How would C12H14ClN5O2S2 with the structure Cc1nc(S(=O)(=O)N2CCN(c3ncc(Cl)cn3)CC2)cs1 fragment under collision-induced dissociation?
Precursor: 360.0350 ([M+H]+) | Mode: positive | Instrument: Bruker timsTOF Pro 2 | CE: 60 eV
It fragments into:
98.007 (8) C4H4NS+
103.006 (9)
112.990 (9) C4H2ClN2+
113.999 (6)
114.011 (10)
115.007 (17)
129.022 (15)
130.017 (100) C4H5ClN3+
142.017 (15)
154.017 (55)
156.033 (95) C6H7ClN3+
168.033 (10)
Ion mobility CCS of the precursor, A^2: 175.9
